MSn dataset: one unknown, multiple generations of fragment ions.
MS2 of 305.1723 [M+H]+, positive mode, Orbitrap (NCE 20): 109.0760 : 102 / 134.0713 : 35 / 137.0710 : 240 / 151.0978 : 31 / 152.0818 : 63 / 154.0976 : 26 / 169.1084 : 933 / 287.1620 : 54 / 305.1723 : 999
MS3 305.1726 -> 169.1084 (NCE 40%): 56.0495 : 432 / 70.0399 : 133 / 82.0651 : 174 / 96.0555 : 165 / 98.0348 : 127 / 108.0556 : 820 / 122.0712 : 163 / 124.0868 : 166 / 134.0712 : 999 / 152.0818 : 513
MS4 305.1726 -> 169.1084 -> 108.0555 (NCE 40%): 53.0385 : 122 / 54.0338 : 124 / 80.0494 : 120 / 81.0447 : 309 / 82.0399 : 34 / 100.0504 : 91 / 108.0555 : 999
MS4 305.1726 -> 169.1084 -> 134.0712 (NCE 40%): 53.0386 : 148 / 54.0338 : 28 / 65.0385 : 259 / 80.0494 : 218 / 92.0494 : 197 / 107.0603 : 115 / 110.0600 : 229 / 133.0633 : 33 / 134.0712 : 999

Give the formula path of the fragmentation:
C14H21N6O2+ -(C7H8N2O)-> C7H13N4O+ -(C2H7NO)-> C5H6N3+
C14H21N6O2+ -(C7H8N2O)-> C7H13N4O+ -(H5NO)-> C7H8N3+
Formula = C14H20N6O2
Smiles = Cc1cc(C)n(CC(=O)NCC2CCC(c3ncn[nH]3)O2)n1
